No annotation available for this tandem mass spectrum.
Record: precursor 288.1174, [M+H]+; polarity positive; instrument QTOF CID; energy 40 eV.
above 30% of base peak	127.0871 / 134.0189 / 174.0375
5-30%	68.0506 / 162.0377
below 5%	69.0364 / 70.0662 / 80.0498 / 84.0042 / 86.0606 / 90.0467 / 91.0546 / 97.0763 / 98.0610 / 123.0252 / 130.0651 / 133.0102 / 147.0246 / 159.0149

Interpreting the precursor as [M+H]+ gives M = 288.1174 - 1.0073, i.e. 287.1101 Da.
30 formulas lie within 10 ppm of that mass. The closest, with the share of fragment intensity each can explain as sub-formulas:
C12H18FN3O2S -0.9 ppm, 74%
C15H17N3OS +3.1 ppm, 91%
C9H19F2N3O3S -4.9 ppm, 66%
C12H21N3OS2 -8.6 ppm, 67%
best_formula=C15H17N3OS ppm_error=+3.1 rdbe=9
So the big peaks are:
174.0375 C10H8NS+, loss of C5H10N2O
162.0377 C9H8NS+, loss of C6H10N2O
127.0871 C6H11N2O+, loss of C9H7NS
98.0610 C5H8NO+, loss of C10H10N2S
68.0506 C4H6N+, loss of C11H12N2OS
Which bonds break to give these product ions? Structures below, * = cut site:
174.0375 *Cc1nc(-c2ccccc2)cs1
162.0377 *c1nc(-c2ccccc2)cs1
127.0871 *CN1CC(C(=O)NC)C1
68.0506 *CN1CC(*)C1
Identification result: N-methyl-1-[(4-phenyl-1,3-thiazol-2-yl)methyl]azetidine-3-carboxamide (C15H17N3OS) with SMILES CNC(=O)C1CN(Cc2nc(-c3ccccc3)cs2)C1.
